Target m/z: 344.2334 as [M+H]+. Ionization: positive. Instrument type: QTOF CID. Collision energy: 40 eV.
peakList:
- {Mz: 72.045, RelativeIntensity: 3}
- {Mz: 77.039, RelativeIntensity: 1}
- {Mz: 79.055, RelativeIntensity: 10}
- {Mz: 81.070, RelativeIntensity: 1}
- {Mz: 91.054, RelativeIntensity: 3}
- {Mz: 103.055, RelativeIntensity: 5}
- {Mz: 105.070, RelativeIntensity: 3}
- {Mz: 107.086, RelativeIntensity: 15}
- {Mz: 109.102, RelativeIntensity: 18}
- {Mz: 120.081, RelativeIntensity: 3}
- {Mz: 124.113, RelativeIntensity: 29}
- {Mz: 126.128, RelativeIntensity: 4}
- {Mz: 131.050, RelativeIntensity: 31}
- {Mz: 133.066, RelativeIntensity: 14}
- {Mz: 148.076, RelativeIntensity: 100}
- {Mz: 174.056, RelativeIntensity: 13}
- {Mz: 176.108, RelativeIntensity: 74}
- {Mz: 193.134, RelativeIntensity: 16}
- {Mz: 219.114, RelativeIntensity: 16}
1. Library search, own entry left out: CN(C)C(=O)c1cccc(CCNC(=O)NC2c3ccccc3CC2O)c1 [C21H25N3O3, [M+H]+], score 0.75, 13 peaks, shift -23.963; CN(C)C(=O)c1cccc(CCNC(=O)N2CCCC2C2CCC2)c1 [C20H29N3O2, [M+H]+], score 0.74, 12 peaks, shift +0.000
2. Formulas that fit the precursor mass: C20H29N3O2 (+0.4 ppm), C15H32F3N3S (-2.3 ppm), C15H29F4N3O (+4.2 ppm), C14H31F2N3O4 (-6.2 ppm); 19 CHNOPSFCl formulas within 10 ppm
3. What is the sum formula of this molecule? C20H29N3O2
4. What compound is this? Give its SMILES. CN(C)C(=O)c1cccc(CCNC(=O)NCC2CC3CCC2C3)c1
